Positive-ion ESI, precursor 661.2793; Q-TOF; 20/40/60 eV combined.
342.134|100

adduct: [2M+Na]+
formula: C15H18FN5O2
fragments: 342.134 C15H18FN5NaO2+
